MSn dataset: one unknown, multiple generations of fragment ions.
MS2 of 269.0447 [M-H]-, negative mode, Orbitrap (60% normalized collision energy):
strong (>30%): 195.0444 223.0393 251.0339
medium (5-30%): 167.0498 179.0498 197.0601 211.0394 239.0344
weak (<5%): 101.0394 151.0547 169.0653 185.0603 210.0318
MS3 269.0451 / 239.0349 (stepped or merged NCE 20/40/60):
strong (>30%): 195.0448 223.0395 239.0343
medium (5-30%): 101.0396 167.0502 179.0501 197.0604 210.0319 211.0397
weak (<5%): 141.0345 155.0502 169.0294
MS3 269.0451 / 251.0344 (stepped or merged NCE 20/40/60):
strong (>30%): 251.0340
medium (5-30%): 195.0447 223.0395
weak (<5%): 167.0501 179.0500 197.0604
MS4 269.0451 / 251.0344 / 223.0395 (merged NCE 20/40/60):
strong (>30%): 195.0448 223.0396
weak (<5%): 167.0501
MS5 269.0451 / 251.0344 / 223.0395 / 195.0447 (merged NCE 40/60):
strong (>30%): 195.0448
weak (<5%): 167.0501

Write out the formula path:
C15H9O5-, minus CH2O gives C14H7O4-
C15H9O5-, minus H2O gives C15H7O4-, minus CO gives C14H7O3-, minus CO gives C13H7O2-
What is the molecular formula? C15H10O5. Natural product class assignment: Polyketides > Polycyclic aromatic polyketides. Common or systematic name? Lucidin. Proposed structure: O=C1c2ccccc2C(=O)c2c1cc(O)c(CO)c2O.
